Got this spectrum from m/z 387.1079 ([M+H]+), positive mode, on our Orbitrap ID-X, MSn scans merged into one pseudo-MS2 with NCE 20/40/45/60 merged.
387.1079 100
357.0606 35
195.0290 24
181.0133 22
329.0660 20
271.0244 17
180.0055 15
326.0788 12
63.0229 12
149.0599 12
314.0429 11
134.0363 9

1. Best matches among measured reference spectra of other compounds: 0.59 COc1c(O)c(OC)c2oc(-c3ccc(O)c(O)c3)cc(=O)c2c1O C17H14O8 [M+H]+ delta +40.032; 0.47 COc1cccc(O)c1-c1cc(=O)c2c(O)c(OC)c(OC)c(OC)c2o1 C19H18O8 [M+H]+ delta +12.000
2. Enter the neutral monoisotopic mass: 386.1002
3. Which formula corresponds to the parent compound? C20H18O8
4. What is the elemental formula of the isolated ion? C20H19O8+
5. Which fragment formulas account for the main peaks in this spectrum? 357.0606 C18H13O8+; 329.0660 C17H13O7+; 326.0788 C18H14O6+
6. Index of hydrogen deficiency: 12
7. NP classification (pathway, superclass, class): Shikimates and Phenylpropanoids / Isoflavonoids / Isoflavones
8. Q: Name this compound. Irisflorentin
9. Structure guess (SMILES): COc1cc(-c2coc3cc4c(c(OC)c3c2=O)OCO4)cc(OC)c1OC
10. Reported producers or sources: Iris domestica, Iris tingitana, Iris tectorum and others
